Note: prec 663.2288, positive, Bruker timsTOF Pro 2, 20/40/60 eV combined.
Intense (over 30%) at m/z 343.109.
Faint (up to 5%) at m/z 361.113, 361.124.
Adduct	[2M+Na]+
Formula	C16H20N2O3S
